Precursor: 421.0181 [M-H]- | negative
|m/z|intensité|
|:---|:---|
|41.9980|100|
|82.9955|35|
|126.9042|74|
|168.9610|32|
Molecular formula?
C19H16Cl2N2O3S
Anyone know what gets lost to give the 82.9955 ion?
C15H12Cl2N2O3
SMILES:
O=C(NCCCNC(=O)c1cccs1)c1ccc(-c2ccc(Cl)c(Cl)c2)o1
MS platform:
Orbitrap ID-X
CE:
60% (normalized)
